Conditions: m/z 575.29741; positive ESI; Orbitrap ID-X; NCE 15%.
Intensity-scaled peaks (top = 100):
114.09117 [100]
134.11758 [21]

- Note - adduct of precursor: [M+H]+
- Molecular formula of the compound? C30H42N2O9
- Inferred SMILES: CCc1c(O)cc(O)c(C(=O)c2ccc(OCCN3CCOCC3)c(OC)c2)c1CC(=O)N(CCOC)CCOC
